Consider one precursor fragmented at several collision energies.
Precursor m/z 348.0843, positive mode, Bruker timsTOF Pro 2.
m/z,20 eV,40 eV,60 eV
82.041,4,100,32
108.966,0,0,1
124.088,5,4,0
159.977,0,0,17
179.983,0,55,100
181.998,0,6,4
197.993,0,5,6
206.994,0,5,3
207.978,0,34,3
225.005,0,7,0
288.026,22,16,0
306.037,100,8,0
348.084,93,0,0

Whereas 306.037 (C10H8ClF3N5O+) is the most intense fragment under gentle conditions, 179.983 (C6H2ClF3N+) prevails under harsh ones.
{"adduct": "[M+H]+", "fragments": "306.037 C10H8ClF3N5O+, 288.026 C10H6ClF3N5+, 207.978 C7H2ClF3NO+, 179.983 C6H2ClF3N+", "formula": "C13H13ClF3N5O", "smiles": "CC(C)n1ncnc1CNC(=O)c1ncc(C(F)(F)F)cc1Cl"}
